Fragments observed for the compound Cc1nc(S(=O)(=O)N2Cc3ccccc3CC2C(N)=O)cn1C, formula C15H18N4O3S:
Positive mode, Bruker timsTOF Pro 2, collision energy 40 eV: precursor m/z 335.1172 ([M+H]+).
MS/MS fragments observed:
95.0609, 51 / 97.0766, 28 / 101.0176, 79 / 130.0659, 999 / 143.0284, 70 / 159.0230, 285 /
177.0336, 38
Ion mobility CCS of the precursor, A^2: 173.6
